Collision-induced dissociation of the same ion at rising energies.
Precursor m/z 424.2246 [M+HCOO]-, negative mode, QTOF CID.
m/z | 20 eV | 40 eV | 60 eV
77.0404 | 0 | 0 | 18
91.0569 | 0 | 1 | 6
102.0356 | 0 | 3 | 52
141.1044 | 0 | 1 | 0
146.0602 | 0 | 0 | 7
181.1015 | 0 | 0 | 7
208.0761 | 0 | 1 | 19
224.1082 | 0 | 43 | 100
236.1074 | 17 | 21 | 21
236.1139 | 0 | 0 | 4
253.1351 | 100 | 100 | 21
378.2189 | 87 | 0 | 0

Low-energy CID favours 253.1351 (C16H17N2O-), whereas high-energy CID favours 224.1082 (C15H14NO-).
fragments: 378.2189 C23H28N3O2-, 253.1351 C16H17N2O-, 236.1074 C16H14NO-, 224.1082 C15H14NO-, 208.0761 C14H10NO-, 102.0356 C7H4N-, 77.0404 C6H5-
formula: C23H29N3O2
smiles: O=C(CCNC(=O)NC1CCCCC1)NC(c1ccccc1)c1ccccc1
